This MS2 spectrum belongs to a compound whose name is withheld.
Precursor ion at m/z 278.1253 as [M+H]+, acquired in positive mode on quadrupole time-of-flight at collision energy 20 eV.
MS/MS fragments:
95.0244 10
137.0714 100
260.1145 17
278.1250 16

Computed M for [M+H]+: 278.1253 - 1.0073 = 277.1180
Formula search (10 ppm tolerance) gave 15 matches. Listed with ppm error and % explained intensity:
C12H15N5O3 +1.9 ppm, 100%
C9H16FN5O4 -2.2 ppm, 100%
C10H20N3O4P -4.0 ppm, 100%
C7H16ClN9O +5.0 ppm, 100%
C10H12FN9 -7.0 ppm, 86%
Result: C12H15N5O3 (+1.9 ppm, RDBE 8). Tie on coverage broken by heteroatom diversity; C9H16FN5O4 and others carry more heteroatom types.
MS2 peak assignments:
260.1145 C12H14N5O2+, loss of water (H2O)
137.0714 C7H9N2O+, loss of C5H7N3O2
95.0244 C4H3N2O+, loss of C8H13N3O2
For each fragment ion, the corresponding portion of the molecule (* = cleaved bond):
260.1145 *C(=O)Cn1ccc(NC(=O)c2ccn(C(C)C)n2)n1
137.0714 *C(=O)c1ccn(C(C)C)n1
95.0244 *C(=O)c1ccn(*)n1
The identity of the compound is CC(C)n1ccc(C(=O)Nc2ccn(CC(=O)O)n2)n1, formula C12H15N5O3.
